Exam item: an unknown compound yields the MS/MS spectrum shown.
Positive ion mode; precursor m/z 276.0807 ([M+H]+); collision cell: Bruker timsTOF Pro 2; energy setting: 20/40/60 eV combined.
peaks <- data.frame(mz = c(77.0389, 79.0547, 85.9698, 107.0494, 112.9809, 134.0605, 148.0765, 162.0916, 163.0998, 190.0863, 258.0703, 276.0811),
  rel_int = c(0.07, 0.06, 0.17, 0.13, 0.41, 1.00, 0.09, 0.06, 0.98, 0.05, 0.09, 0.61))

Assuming [M+H]+, subtracting the adduct gives 276.0807 - 1.0073 = 275.0734 Da for the neutral.
Mass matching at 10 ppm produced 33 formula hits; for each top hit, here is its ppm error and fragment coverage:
C7H19Cl2N5S -1.4 ppm, 86%
C10H14FN3O3S -2.1 ppm, 98%
C13H13N3O2S +2.1 ppm, 100%
C12H15ClFNO3 +3.5 ppm, 93%
C6H16ClFN5O2P +7.3 ppm, 90%
Formula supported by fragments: C13H13N3O2S, +2.1 ppm, RDBE 9.
Peak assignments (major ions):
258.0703 C13H12N3OS+, loss of water (H2O)
163.0998 C10H13NO+, loss of C3HN2OS
134.0605 C8H8NO+, loss of C5H6N2OS
112.9809 C3HN2OS+, loss of C10H13NO
107.0494 C7H7O+, loss of C6H7N3OS
Record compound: 2,7-dimethyl-4-(1,2,5-thiadiazole-3-carbonyl)-3,4-dihydro-2H-1,4-benzoxazine [C13H13N3O2S] Cc1ccc2c(c1)OC(C)CN2C(=O)c1cnsn1
